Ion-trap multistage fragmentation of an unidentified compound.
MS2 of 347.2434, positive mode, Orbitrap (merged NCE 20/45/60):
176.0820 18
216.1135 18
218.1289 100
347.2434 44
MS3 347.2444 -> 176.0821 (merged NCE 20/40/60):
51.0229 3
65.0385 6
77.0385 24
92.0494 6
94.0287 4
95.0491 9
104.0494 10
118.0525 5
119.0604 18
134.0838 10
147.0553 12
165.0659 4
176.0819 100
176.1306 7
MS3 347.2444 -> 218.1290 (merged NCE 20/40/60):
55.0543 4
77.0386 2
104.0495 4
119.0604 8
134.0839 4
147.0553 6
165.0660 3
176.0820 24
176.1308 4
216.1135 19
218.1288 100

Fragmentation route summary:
C19H31N4O2+ -(C10H21NO)-> C9H10N3O+
C19H31N4O2+ -(C7H15NO)-> C12H16N3O+
ADDUCT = [M+H]+
FORMULA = C19H30N4O2
SMILES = c1(N2CCCC2)cc(CNC(=O)N2CCOC(C)(CC)C2)cc(C)n1
